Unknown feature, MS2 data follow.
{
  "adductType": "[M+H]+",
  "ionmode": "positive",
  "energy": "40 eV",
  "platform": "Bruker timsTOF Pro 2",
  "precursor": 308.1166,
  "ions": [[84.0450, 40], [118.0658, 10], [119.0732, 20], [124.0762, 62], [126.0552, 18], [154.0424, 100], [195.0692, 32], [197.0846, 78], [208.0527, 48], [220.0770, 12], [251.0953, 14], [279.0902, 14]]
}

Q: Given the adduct [M+H]+, what is the neutral mass? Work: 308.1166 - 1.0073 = 307.1093 Da.
Filtering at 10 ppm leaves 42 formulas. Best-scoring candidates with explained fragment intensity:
C15H18ClN3O2 +1.9 ppm, 97%
C14H18N3O3P +2.4 ppm, 100%
C16H13N5O2 +7.8 ppm, 100%
Candidates C15H18ClN3O2 and C16H13N5O2 explain the spectrum equally; C15H18ClN3O2 is correct (+1.9 ppm, RDBE 8).
Interpreting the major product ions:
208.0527 C11H11ClNO+, loss of C4H8N2O
197.0846 C10H14ClN2+, loss of C5H5NO2
195.0692 C10H12ClN2+, loss of C5H7NO2
154.0424 C8H9ClN+, loss of C7H10N2O2
124.0762 C7H10NO+, loss of C8H9ClN2O
119.0732 C8H9N+, loss of C7H10ClN2O2
84.0450 C4H6NO+, loss of C11H13ClN2O
Parts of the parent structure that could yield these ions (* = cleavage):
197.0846 *N1CCN(c2ccccc2Cl)CC1
195.0692 *N1CCN(c2ccccc2Cl)CC1
84.0450 *C1CNC(=O)C1
These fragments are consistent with 4-[4-(2-chlorophenyl)piperazine-1-carbonyl]pyrrolidin-2-one, C15H18ClN3O2 (O=C1CC(C(=O)N2CCN(c3ccccc3Cl)CC2)CN1).
